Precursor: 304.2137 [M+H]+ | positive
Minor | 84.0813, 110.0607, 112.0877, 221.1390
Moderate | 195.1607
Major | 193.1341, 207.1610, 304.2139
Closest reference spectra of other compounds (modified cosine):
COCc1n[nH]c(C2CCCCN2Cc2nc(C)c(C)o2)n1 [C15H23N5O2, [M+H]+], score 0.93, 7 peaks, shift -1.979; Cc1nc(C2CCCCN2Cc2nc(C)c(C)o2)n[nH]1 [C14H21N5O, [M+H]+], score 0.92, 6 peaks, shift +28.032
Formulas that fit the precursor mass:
C16H25N5O (+1.7 ppm), C13H26FN5O2 (-2.1 ppm), C15H29NO5 (+6.1 ppm), C13H29N5OS (-9.4 ppm); 8 CHNOPSFCl formulas within 10 ppm
Empirical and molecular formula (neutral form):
C16H25N5O
Formula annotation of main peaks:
207.1610 C11H19N4+, 195.1607 C10H19N4+, 193.1341 C11H17N2O+, 110.0607 C6H8NO+
Enter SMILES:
Cc1nc(CN2CCCCC2c2n[nH]c(C(C)C)n2)oc1C
MS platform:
Bruker timsTOF Pro 2
Which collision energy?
20 eV
CCS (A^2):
175.3
